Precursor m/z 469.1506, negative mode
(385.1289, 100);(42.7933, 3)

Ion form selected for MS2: [M-H]-
State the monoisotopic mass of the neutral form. 470.1590
Which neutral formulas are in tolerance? C21H28ClF5N2S (-0.7 ppm), C17H27F5O9 (+0.8 ppm), C15H32F2N2O8S2 (+2.3 ppm), C26H22N4O5 (-2.4 ppm); 171 CHNOPSFCl formulas within 5 ppm
What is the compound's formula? C26H22N4O5
Give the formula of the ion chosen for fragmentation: C26H21N4O5-
Calc. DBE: 18
Elucidated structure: COc1ccc(C2CC(c3c(O)cc(C)oc3=O)=Nc3c(C(=O)Nc4ccccc4)cnn32)cc1
Instrument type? Orbitrap ID-X
Which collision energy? NCE 30%
